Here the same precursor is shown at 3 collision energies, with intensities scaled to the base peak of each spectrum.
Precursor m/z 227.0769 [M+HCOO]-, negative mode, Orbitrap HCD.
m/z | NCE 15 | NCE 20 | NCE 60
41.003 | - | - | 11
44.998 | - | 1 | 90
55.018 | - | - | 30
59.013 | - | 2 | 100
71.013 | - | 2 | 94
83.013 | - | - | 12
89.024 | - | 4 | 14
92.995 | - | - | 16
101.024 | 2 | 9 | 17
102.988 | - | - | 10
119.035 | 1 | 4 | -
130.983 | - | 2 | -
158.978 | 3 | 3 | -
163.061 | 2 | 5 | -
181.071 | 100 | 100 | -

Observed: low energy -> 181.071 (C6H13O6-) base peak; high energy -> 59.013 (C2H3O2-) base peak.
Fragment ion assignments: 181.071 C6H13O6-, 101.024 C4H5O3-, 89.024 C3H5O3-, 83.013 C4H3O2-, 71.013 C3H3O2-, 59.013 C2H3O2-, 55.018 C3H3O-, 41.003 C2HO-. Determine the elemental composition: C6H14O6. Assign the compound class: Organic oxygen compounds > Organooxygen compounds > Carbohydrates and carbohydrate conjugates. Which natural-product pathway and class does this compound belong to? Carbohydrates; Saccharides; Monosaccharides. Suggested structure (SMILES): OCC(O)C(O)C(O)C(O)CO. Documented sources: Theonella swinhoei, Aronia melanocarpa, Schefflera bodinieri, among others.
